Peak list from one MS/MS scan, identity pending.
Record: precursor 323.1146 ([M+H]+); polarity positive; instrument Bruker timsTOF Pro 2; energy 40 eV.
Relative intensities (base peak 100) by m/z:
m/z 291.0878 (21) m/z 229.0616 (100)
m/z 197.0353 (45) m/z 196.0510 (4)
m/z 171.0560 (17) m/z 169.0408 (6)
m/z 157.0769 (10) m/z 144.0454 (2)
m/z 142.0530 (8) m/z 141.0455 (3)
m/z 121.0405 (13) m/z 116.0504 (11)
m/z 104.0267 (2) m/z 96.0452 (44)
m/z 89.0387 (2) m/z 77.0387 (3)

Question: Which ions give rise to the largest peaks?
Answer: 291.0878 C16H11N4O2+, 229.0616 C12H9N2O3+, 197.0353 C11H5N2O2+, 171.0560 C10H7N2O+, 169.0408 C10H5N2O+, 157.0769 C10H9N2+, 142.0530 C9H6N2+, 121.0405 C6H5N2O+
Question: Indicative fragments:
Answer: 77.0387 = phenyl
Question: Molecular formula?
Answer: C17H14N4O3
Question: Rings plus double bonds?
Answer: 13
Question: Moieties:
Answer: ester; amide; methoxy; benzene ring; pyridine; pyrazole
Question: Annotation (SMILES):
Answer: COC(=O)c1cc(C(=O)Nc2ccncc2)n(-c2ccccc2)n1
